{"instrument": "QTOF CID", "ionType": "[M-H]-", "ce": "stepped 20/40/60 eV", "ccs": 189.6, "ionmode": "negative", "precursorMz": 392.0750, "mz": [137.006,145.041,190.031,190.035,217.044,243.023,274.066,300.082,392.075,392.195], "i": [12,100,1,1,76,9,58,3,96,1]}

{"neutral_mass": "393.0817", "precursor_ion": "C17H18N3O4S2-", "fragments": "274.066 C13H12N3O2S-, 243.023 C12H7N2O2S-, 217.044 C11H9N2OS-", "formula": "C17H19N3O4S2", "rdbe": "10", "groups": "amide, sulfone, benzene ring, thiazole", "smiles": "CN(C(=O)Cc1csc(NC(=O)c2ccccc2)n1)C1CCS(=O)(=O)C1", "name": "N-(4-{[(1,1-dioxo-1lambda6-thiolan-3-yl)(methyl)carbamoyl]methyl}-1,3-thiazol-2-yl)benzamide"}
